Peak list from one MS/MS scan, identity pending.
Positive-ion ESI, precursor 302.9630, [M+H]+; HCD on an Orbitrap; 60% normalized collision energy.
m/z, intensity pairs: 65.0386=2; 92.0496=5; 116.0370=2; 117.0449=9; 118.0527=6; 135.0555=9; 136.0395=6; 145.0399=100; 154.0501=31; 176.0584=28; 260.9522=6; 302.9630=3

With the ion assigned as [M+H]+, the free molecule has mass 302.9630 - 1.0073 = 301.9557.
The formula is C9H7IN2O2 (+1.6 ppm, RDBE 7).
Fragment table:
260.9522 C7H6IN2O+, loss of C2H2O
176.0584 C9H8N2O2+, loss of an iodine radical (I)
145.0399 C8H5N2O+, loss of CH3IO
135.0555 C7H7N2O+, loss of C2HIO
118.0527 C7H6N2+, loss of C2H2IO2
117.0449 C7H5N2+, loss of C2H3IO2
Product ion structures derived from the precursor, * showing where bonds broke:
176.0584 *c1cnc2ccc(C(=O)OC)cn12
145.0399 *C(=O)c1ccc2ncc(*)n2c1
118.0527 *c1ccc2ncc(*)n2c1
117.0449 *c1ccc2ncc(*)n2c1
The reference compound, n12cc(C(=O)OC)ccc1ncc2I, has the formula C9H7IN2O2.
